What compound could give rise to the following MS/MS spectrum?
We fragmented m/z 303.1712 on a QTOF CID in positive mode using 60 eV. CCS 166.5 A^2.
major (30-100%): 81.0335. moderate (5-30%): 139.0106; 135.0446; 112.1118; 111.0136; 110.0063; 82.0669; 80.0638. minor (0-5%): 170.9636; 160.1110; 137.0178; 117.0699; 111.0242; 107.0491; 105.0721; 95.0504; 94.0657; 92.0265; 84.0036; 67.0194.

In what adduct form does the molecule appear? [M+H]+. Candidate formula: C17H22N2O3. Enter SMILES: O=C(NC(C1CC1)C1CC1)C1CC(=O)N(Cc2ccco2)C1. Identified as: N-(dicyclopropylmethyl)-1-[(furan-2-yl)methyl]-5-oxopyrrolidine-3-carboxamide.
